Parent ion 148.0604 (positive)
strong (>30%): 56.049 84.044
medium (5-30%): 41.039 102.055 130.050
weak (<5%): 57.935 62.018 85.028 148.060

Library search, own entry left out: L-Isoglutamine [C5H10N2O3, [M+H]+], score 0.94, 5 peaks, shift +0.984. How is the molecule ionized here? [M+H]+. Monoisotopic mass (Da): 147.0532. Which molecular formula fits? C5H9NO4. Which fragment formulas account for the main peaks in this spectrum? 130.050 C5H8NO3+; 102.055 C4H8NO2+; 84.044 C4H6NO+; 56.049 C3H6N+; 41.039 C3H5+. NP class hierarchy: Amino acids and Peptides / Small peptides. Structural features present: carboxylic acid; primary amine. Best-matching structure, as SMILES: OC(=O)CCC(N)C(=O)O. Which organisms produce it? Caenorhabditis elegans, Pisum sativum and others. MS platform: Orbitrap ID-X. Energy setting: merged NCE 20/60.
